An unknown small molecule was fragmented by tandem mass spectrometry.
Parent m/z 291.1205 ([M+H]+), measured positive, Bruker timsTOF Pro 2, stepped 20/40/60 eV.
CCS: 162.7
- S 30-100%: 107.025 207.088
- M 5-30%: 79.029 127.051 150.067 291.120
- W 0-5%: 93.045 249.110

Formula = C12H14N6O3
Smiles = Cc1nc(CN(C)c2c(C#N)c(=O)n(C)c(=O)n2C)no1
